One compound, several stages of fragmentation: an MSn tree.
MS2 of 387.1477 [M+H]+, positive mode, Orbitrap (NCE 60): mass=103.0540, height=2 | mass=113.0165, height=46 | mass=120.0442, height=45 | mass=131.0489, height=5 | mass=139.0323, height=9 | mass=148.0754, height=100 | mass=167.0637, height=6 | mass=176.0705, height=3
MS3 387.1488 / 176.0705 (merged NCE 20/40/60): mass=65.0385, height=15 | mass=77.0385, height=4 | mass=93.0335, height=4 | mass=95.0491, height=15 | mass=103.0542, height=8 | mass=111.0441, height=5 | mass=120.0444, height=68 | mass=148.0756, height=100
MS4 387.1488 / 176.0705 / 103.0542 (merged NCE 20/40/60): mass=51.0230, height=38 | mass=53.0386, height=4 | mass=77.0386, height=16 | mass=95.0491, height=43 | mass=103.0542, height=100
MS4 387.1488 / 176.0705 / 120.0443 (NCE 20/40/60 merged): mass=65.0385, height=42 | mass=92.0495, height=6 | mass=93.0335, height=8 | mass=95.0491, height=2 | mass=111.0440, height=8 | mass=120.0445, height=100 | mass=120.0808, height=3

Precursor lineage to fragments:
C19H23N4O3S+, minus C9H13N3OS gives C10H10NO2+, minus C2H3NO2 gives C8H7+
C19H23N4O3S+, minus C9H13N3OS gives C10H10NO2+, minus C3H4O gives C7H6NO+
- Which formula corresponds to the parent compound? C19H22N4O3S
- Compound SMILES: CC1Oc2ccccc2N(CC(=O)NC2CCN(c3nccs3)CC2)C1=O
